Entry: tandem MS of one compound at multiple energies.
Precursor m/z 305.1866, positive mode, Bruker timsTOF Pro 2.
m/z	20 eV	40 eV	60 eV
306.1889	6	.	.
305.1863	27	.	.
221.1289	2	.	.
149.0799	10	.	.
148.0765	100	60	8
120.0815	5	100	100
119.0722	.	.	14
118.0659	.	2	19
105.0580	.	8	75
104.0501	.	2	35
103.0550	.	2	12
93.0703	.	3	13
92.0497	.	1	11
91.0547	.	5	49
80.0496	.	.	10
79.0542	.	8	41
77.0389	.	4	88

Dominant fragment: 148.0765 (C9H10NO+) at low energy, 120.0815 (C8H10N+) at high energy.
Question: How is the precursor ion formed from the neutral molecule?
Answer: [M+H]+
Question: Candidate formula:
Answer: C17H24N2O3
Question: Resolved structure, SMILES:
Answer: CN(C)c1cccc(C(=O)N2CCOC(C3CCCO3)C2)c1
Question: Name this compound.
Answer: N,N-dimethyl-3-[2-(oxolan-2-yl)morpholine-4-carbonyl]aniline
